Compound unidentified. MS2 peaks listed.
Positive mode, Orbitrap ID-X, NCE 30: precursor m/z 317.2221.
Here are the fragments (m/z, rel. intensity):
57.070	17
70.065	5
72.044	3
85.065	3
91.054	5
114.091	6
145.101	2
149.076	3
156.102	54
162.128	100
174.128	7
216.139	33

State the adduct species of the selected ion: [M+H]+. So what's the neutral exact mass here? 316.2151. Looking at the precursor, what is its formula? C19H29N2O2+. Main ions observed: 216.139 C14H18NO+; 174.128 C12H16N+; 162.128 C11H16N+; 156.102 C8H14NO2+; 57.070 C4H9+. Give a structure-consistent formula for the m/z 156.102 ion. C8H14NO2+. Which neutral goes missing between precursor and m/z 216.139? C5H11NO. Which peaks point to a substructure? 91.054 = benzyl/tropylium; 70.065 = pyrrolinium (proline/pyrrolidine immonium); 57.070 = butyl cation. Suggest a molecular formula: C19H28N2O2. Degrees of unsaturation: 7. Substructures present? amide, benzene ring, pyrrolidine. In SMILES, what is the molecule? CC(C)(C)C(=O)NCCC(=O)N1CCCC1Cc1ccccc1.
